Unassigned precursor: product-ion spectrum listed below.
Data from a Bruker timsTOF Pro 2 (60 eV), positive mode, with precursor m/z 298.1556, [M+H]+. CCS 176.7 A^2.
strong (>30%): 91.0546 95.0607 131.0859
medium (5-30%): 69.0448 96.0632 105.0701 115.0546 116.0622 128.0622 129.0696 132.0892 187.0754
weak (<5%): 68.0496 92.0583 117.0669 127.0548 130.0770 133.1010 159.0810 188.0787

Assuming [M+H]+, what neutral mass results? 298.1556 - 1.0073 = 297.1483 Da.
There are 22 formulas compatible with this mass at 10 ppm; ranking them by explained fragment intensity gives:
C17H19N3O2 +2.0 ppm, 94%
C10H16FN9O +7.2 ppm, 92%
C12H20ClN7 +4.9 ppm, 91%
C14H20FN3O3 -1.8 ppm, 87%
Final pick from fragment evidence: C17H19N3O2, at +2.0 ppm, RDBE 10.
Fragment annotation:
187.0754 C12H11O2+, loss of C5H9N3
131.0859 C10H11+, loss of C7H9N3O2
116.0622 C9H8+, loss of C8H12N3O2
115.0546 C9H7+, loss of C8H13N3O2
95.0607 C5H7N2+, loss of C12H13NO2
Cleaved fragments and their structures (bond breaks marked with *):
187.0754 *C(=O)c1oc2c(C)ccc(C)c2c1C
95.0607 *C(C)c1ncc[nH]1
Everything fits N-[(1R)-1-(1H-imidazol-2-yl)ethyl]-3,4,7-trimethyl-1-benzofuran-2-carboxamide, C17H19N3O2, SMILES Cc1ccc(C)c2c(C)c(C(=O)NC(C)c3ncc[nH]3)oc12.
